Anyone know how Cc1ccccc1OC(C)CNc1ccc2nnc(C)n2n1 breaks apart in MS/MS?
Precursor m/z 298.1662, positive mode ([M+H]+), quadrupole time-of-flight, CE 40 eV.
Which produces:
• (190.109,23) C9H12N5+
• (176.094,41) C8H10N5+
• (149.070,100)
• (148.088,2)
• (148.072,5)
• (147.068,5) C7H7N4+
• (135.069,11) C6H7N4+
• (122.085,4)
• (122.061,12)
• (121.077,3)
• (120.057,2)
• (107.061,10)
• (79.030,2)
Collision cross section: 172.1
